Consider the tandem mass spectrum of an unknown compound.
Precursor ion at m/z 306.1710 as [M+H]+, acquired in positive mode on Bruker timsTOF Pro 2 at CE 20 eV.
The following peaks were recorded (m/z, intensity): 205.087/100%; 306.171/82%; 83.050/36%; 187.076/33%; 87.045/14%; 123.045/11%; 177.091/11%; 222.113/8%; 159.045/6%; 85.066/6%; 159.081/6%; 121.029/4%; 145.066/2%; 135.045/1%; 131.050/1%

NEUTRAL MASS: 305.1627
FRAGMENTS: 205.087 C12H13O3+, 187.076 C12H11O2+, 123.045 C7H7O2+, 87.045 C4H7O2+, 83.050 C5H7O+
FORMULA: C17H23NO4
SMILES: O=C(NC1CCOCC1)c1ccccc1OCC1CCCO1
